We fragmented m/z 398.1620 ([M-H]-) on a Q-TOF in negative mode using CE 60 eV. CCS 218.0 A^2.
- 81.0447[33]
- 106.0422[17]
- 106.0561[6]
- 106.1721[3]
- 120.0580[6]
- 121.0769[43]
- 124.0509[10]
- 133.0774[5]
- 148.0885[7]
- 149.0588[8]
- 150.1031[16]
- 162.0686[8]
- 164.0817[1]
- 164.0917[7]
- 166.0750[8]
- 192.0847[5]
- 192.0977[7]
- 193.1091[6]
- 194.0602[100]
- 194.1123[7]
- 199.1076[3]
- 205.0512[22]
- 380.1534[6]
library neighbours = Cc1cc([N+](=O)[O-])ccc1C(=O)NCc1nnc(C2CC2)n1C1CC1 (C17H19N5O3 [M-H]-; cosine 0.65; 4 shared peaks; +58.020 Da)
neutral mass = 399.1695
candidate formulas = C23H21N5O2 (-0.6 ppm), C14H28F2N5O2PS (+5.9 ppm), C26H25NOS (+9.0 ppm); 95 CHNOPSFCl formulas within 10 ppm
formula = C23H21N5O2
precursor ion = C23H20N5O2-
fragments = 380.1534 C23H18N5O-, 162.0686 C8H8N3O-, 148.0885 C8H10N3-, 121.0769 C7H9N2-, 106.0422 C5H4N3-
smiles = C1CCC(c2n[nH]cc2C(N)=O)CN1C(=O)c1ccccc1-c1ccccc1C#N
